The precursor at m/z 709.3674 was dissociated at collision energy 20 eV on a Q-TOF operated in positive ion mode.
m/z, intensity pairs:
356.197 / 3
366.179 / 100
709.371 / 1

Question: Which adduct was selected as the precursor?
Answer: [2M+Na]+
Question: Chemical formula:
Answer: C19H25N3O3
Question: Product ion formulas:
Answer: 366.179 C19H25N3NaO3+
